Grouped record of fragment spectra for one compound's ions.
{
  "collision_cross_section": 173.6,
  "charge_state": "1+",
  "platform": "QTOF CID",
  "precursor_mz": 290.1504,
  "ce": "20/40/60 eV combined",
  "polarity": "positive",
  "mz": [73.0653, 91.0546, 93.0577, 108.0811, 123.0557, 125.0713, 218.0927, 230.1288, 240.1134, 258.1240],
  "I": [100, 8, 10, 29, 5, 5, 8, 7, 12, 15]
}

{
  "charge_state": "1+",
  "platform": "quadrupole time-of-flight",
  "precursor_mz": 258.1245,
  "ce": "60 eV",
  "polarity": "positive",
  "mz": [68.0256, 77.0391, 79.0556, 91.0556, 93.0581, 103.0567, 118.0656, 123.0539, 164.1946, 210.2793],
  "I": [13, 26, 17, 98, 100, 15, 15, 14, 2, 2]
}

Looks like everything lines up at 289.1431 from 290.1504 as [M+H]+, 289.1434 from 258.1245 as [M+H-CH3OH]+ neutral.
{"formula": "C15H19N3O3", "fragments": "from the [M+H-CH3OH]+ precursor, 118.0656 C8H8N+, 93.0581 C6H7N+, 91.0556 C7H7+, 79.0556 C6H7+, 77.0391 C6H5+", "smiles": "N(C(=O)Cc1noc(C(C)(C)OC)n1)c1ccc(C)cc1", "name": "2-[5-(2-methoxypropan-2-yl)-1,2,4-oxadiazol-3-yl]-N-(4-methylphenyl)acetamide"}
